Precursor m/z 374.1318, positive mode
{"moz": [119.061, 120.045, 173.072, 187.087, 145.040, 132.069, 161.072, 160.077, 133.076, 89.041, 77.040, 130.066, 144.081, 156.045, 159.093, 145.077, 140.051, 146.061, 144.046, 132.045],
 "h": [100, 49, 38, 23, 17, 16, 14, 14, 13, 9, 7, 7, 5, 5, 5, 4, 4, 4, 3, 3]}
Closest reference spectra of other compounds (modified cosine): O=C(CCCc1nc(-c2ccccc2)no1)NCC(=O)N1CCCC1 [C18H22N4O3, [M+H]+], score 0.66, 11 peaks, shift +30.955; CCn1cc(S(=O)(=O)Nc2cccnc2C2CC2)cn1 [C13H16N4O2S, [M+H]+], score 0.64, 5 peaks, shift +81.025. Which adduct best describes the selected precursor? [M+H]+. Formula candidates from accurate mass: C10H20FN5O9 (0.0 ppm), C11H19ClF3N7O2 (+1.2 ppm), C19H17F2N3O3 (+1.9 ppm), C21H24ClNOS (-5.9 ppm), C12H23NO12 (+6.7 ppm); 103 CHNOPSFCl formulas within 10 ppm. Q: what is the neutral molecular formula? C19H17F2N3O3. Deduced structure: O=C(CCCc1nc(-c2ccccc2)no1)Nc1ccccc1OC(F)F. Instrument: Bruker timsTOF Pro 2. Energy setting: 40 eV. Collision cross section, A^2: 182.4.
